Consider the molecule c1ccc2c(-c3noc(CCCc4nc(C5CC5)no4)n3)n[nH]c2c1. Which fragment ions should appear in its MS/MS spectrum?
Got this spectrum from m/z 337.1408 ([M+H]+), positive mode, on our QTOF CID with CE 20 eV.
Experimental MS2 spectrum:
81.070  0.034
83.061  0.300
84.045  0.062
96.045  0.142
108.081  0.079
109.076  0.023
123.056  0.051
123.093  0.053
125.071  0.207
136.076  0.034
137.072  0.213
151.051  0.070
151.087  0.348
159.067  0.873
179.083  0.943
201.078  0.089
213.078  0.084
227.093  0.037
255.089  0.064
337.141  1.000
Ion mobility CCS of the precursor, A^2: 175.2
